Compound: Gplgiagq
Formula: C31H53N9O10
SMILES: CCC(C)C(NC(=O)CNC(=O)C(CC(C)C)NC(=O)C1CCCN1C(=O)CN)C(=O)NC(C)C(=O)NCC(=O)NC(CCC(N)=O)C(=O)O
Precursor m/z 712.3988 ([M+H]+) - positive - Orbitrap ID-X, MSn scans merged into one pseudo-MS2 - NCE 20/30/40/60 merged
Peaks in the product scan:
tall (30-100%): 70.0650
medium (5-30%): 127.0865 / 86.0963 / 155.0816 / 183.1496 / 195.1496 / 147.0763 / 130.0500
